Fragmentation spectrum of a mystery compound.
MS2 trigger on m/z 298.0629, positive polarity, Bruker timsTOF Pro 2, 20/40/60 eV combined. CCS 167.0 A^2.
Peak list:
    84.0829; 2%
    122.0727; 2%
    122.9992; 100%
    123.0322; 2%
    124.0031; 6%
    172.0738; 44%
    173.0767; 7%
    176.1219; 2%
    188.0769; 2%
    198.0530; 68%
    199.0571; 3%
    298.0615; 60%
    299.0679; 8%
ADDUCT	[M+Na]+
NEUTRAL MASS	275.0728
PRECURSOR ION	C13H13N3NaO2S+
FRAGMENTS	198.0530 C10H9NNaO2+; 172.0738 C9H11NNaO+; 122.9992 C3H4N2NaS+
FORMULA	C13H13N3O2S
RDBE	9
GROUPS	alcohol, urea, benzene ring, thiazole
SMILES	O=C(Nc1nccs1)NC1c2ccccc2CC1O
NAME	3-[(1R,2S)-2-hydroxy-2,3-dihydro-1H-inden-1-yl]-1-(1,3-thiazol-2-yl)urea
